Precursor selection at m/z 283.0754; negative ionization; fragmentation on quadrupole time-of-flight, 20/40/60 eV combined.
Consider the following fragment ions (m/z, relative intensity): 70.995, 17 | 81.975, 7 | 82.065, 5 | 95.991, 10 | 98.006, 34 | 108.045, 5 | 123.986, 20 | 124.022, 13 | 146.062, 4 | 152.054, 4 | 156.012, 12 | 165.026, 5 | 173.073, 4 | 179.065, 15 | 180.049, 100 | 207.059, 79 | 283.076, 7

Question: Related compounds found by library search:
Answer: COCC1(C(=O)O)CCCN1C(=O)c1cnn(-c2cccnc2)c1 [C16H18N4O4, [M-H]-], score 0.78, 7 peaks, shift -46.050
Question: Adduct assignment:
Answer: [M-H]-
Question: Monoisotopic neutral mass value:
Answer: 284.0831
Question: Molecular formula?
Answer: C12H16N2O4S
Question: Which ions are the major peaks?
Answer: 207.059 C10H11N2OS-, 180.049 C9H10NOS-, 98.006 C4H4NS-
Question: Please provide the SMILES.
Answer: COCC1(C(=O)O)CCCN1C(=O)c1scnc1C
